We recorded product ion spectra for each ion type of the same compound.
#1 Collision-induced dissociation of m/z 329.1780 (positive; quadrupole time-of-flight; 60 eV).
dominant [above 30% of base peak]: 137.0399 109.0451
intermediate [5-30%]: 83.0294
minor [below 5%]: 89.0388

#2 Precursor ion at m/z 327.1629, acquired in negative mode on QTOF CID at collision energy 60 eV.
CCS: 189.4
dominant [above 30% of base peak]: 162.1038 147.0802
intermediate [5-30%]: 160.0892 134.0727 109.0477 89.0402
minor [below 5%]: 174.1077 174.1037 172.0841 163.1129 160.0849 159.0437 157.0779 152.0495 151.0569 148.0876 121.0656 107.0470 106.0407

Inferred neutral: 328.1707 from 329.1780 as [M+H]+; 328.1702 from 327.1629 as [M-H]-
Q: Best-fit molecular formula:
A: C18H21FN4O
Q: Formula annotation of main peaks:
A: from the [M-H]- precursor, 162.1038 C9H12N3-; 134.0727 C7H8N3-; 109.0477 C7H6F-; 89.0402 C7H5-
Q: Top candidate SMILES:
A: Cc1ccc(C(=O)N2CCC(c3n[nH]c(C4CC4)n3)CC2)cc1F
